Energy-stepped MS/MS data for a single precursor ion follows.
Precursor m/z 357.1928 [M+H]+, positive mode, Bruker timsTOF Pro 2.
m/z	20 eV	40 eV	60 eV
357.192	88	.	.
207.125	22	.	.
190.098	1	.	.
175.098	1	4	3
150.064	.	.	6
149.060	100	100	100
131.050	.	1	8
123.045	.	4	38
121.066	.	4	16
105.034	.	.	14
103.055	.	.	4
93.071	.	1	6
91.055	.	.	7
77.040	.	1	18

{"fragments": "207.125 C10H15N4O+, 149.060 C9H9O2+, 123.045 C7H7O2+, 121.066 C8H9O+, 105.034 C7H5O+, 77.040 C6H5+", "formula": "C19H24N4O3", "smiles": "COC1CC(c2nc(C3CC3)n[nH]2)N(Cc2ccc3c(c2)OCCO3)C1"}
